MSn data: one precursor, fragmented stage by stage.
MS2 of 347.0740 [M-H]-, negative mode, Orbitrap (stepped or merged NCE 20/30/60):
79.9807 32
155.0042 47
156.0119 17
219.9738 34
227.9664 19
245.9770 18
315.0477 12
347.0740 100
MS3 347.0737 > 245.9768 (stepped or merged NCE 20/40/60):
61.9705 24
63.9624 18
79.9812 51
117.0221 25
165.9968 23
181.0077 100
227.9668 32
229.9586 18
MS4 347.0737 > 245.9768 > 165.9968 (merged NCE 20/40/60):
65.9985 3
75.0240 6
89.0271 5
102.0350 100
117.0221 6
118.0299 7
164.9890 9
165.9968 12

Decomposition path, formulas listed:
C13H19N2O5S2- -(C6H13O)-> C7H6N2O4S2- -(H2NO2S)-> C7H4NO2S-
{"formula": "C13H20N2O5S2", "smiles": "C1(NS(=O)(=O)c2cccc(S(N)(=O)=O)c2)CC(OC)C1(C)C"}
